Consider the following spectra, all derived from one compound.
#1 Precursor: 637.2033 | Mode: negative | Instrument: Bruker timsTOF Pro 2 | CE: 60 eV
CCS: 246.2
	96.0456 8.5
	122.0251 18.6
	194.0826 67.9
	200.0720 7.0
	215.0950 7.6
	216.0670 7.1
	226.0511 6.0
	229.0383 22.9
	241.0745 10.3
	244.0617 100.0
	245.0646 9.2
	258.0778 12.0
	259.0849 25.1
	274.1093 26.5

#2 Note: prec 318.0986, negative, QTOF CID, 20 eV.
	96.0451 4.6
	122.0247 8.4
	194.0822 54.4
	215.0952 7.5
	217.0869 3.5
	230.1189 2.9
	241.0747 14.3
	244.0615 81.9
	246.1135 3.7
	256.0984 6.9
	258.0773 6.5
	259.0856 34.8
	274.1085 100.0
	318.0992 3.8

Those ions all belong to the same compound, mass 319.1053 from 637.2033 as [2M-H]-, 319.1059 from 318.0986 as [M-H]-.
Question: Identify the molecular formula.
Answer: C16H17NO6
Question: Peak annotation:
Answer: from the [M-H]- precursor, 274.1085 C15H16NO4-; 259.0856 C14H13NO4-; 244.0615 C13H10NO4-; 194.0822 C10H12NO3-; 122.0247 C6H4NO2-
Question: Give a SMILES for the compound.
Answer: COc1cc(C)c(C(=O)NCc2ccc(C(=O)O)o2)cc1OC
